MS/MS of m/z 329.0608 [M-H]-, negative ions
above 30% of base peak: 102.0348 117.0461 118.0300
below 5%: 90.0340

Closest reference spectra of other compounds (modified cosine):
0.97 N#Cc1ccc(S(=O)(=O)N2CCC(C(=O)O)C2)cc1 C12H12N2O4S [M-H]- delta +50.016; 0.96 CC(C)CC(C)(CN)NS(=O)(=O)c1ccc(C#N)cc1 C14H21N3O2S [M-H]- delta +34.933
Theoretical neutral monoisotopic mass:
330.0674
Which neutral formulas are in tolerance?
C24H10O2 (0.0 ppm), C10H20Cl2N4O2S (-1.0 ppm), C16H14N2O4S (+2.0 ppm), C13H12F6O3 (-3.0 ppm), C17H7FN6O (+4.7 ppm); 93 CHNOPSFCl formulas within 10 ppm
Anyone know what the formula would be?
C16H14N2O4S
Which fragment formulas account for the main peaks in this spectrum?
102.0348 C7H4N-
How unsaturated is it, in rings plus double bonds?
11
SMILES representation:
N#Cc1ccc(S(=O)(=O)NC(Cc2ccccc2)C(=O)O)cc1
Instrument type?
Bruker timsTOF Pro 2
Collision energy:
60 eV
Collision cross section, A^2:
171.1
